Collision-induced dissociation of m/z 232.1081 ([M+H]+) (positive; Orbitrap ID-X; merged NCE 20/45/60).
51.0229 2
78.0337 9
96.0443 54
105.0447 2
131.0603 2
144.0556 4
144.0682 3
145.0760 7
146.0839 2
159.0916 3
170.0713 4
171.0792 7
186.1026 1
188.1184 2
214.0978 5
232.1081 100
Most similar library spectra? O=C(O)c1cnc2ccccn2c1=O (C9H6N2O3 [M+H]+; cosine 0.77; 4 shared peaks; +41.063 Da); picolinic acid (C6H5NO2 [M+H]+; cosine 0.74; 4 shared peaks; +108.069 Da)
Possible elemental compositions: C12H13N3O2 (+0.2 ppm), C9H17ClF3N (+2.9 ppm), C7H16F3N3S (-3.8 ppm), C9H14FN3O3 (-4.7 ppm); 5 CHNOPSFCl formulas within 5 ppm
Give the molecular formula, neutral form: C12H13N3O2
Elemental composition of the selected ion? C12H14N3O2+
Fragment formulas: 214.0978 C12H12N3O+, 171.0792 C10H9N3+, 170.0713 C10H8N3+, 144.0556 C8H6N3+, 78.0337 C5H4N+
Tentative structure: CC(C)c1cc(C(=O)O)nn1-c1ccccn1
